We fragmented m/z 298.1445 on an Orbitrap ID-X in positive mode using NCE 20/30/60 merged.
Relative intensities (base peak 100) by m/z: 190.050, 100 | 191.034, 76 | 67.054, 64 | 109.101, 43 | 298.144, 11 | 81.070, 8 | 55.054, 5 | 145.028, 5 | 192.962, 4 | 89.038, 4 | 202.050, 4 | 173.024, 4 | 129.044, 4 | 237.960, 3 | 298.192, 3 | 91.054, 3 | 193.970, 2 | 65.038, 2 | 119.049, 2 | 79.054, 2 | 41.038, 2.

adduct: [M+H-H2O]+
neutral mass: 315.1471
precursor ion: C18H20NO3+
fragments: 202.050 C11H8NO3+, 190.050 C10H8NO3+, 173.024 C10H5O3+, 145.028 C9H5O2+, 109.101 C8H13+, 81.070 C6H9+, 67.054 C5H7+, 55.054 C4H7+
formula: C18H21NO4
rdbe: 9
groups: amide; alcohol; benzene ring
smiles: O=C(NCC1(O)CCCCCC1)c1cc2ccccc2oc1=O
